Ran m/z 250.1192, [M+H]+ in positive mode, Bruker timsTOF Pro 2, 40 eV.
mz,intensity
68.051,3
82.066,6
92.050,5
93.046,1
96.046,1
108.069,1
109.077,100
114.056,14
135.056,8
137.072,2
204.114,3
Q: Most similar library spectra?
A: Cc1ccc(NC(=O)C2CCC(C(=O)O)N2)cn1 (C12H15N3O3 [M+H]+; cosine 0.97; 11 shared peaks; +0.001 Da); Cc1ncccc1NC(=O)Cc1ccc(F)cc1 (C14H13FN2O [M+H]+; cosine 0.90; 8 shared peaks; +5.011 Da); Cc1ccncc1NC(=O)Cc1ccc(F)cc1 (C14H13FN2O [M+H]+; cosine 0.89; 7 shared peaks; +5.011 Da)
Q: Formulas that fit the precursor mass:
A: C12H15N3O3 (+2.3 ppm), C10H12FN7 (-7.6 ppm), C12H18ClF2N (+9.4 ppm); 10 CHNOPSFCl formulas within 10 ppm
Q: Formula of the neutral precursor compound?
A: C12H15N3O3
Q: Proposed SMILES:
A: Cc1cncc(NC(=O)C2CCC(C(=O)O)N2)c1
